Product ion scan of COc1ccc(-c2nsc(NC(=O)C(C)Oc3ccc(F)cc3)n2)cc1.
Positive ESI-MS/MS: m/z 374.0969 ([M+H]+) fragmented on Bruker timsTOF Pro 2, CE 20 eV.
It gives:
│ m/z │ Intensität │
│ 374.0972 │ 1.00 │
│ 262.0648 │ 0.57 │
│ 208.0548 │ 0.14 │
│ 234.0702 │ 0.08 │
